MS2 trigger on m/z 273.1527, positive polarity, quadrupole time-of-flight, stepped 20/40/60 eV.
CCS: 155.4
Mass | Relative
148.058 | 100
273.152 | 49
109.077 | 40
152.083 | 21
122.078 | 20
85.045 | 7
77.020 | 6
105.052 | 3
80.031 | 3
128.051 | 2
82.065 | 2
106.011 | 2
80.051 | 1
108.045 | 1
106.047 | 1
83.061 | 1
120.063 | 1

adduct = [M+H]+
candidate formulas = C14H22ClFN2 (-0.5 ppm), C12H18F2N4O (+2.0 ppm), C11H22F2O5 (+7.0 ppm); 10 CHNOPSFCl formulas within 10 ppm
formula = C12H18F2N4O
precursor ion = C12H19F2N4O+
fragments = 152.083 C7H10N3O+; 148.058 C6H8F2NO+; 122.078 C5H10F2N+; 105.052 C5H7F2+; 85.045 C5H6F+; 80.031 C2H4F2N+; 77.020 C3H3F2+
rdbe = 5
smiles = Cn1cc(CCNC(=O)N2CCCC2C(F)F)cn1
name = (2S)-2-(difluoromethyl)-N-[2-(1-methyl-1H-pyrazol-4-yl)ethyl]pyrrolidine-1-carboxamide
